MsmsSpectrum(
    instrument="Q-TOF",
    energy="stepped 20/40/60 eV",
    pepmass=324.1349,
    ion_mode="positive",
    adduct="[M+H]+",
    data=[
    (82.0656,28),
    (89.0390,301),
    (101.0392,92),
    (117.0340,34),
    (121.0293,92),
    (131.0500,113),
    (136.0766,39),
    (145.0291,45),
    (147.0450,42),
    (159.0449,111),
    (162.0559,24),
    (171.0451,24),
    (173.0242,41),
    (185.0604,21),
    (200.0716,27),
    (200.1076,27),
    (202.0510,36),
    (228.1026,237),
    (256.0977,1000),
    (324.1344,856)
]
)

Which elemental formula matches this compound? C18H17N3O3
SMILES: C1CC(n2cccn2)CN(C(=O)c2cc(=O)c3ccccc3o2)C1
